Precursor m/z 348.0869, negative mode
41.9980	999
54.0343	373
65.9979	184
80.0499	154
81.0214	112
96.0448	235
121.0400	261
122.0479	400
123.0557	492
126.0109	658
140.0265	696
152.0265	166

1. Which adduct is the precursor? [M-H]-
2. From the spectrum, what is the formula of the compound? C15H16ClN5O3
3. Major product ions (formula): 126.0109 C6H5ClN-; 96.0448 C5H6NO-; 80.0499 C5H6N-; 54.0343 C3H4N-; 41.9980 CNO-
4. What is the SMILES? C1CN(c2cccc(Cl)c2)CCN1C(=O)c1cn(CC(=O)O)nn1
5. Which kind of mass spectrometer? Orbitrap ID-X
6. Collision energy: 60% (normalized)
